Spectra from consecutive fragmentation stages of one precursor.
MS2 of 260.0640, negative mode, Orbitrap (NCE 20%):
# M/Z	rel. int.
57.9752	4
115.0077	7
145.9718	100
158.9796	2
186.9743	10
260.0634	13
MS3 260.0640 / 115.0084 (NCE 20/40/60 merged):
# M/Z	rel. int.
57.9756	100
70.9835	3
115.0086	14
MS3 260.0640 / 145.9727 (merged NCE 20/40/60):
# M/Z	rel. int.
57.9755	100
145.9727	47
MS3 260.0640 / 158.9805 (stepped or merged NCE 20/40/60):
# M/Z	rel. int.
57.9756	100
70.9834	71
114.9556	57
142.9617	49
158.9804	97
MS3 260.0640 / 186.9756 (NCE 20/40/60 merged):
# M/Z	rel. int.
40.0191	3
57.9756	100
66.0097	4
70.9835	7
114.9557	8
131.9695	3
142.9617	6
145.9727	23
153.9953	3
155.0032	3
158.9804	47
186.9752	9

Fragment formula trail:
C8H14N5OS2-, minus C6H11NOS gives C2H3N4S-
C8H14N5OS2-, minus C6H12NO gives C2H2N4S2-
C8H14N5OS2-, minus C5H11NO gives C3H3N4S2-
C8H14N5OS2-, minus C4H11N gives C4H3N4OS2-
Fragmented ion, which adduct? [M-H]-. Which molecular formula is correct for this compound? C8H15N5OS2. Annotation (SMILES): S=c1[nH]nc(SCC(=O)N(CC)CC)n1N.
